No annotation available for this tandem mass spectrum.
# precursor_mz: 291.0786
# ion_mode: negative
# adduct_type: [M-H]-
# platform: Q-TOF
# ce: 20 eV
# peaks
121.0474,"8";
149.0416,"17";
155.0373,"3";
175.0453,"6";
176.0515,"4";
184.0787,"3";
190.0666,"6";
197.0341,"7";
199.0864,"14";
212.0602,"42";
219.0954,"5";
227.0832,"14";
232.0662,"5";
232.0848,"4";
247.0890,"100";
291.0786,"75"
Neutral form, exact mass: 292.0859. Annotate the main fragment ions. 247.0890 C13H12FN2O2-; 219.0954 C12H12FN2O-; 199.0864 C12H11N2O-; 197.0341 C11H5N2O2-; 175.0453 C10H6FNO-. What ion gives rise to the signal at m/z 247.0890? C13H12FN2O2-. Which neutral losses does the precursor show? CO2 (carbon dioxide) to 247.0890. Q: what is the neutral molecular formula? C14H13FN2O4. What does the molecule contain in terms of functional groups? carboxylic acid; amide; benzene ring; aryl fluoride. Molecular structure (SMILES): Cc1oc(-c2ccccc2F)nc1C(=O)N(C)CC(=O)O.
